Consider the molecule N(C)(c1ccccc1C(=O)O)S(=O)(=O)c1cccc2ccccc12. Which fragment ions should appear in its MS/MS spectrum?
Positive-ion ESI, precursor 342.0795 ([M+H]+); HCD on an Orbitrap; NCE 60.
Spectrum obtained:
minor, up to 5% at m/z 78.0464 [C6H6+]	80.0495	95.0492 [C6H7O+]	260.1074.
intermediate, 5 to 30% at m/z 79.0542 [C6H7+]	91.0543 [C7H7+]	106.0652 [C7H8N+]	116.0496 [C8H6N+]	120.0445 [C7H6NO+]	132.0445 [C8H6NO+]	145.0650	151.0630 [C8H9NO2+]	155.0605	245.0839.
dominant, over 30% at m/z 104.0495 [C7H6N+]	105.0573 [C7H7N+]	133.0524 [C8H7NO+]	134.0601 [C8H8NO+].
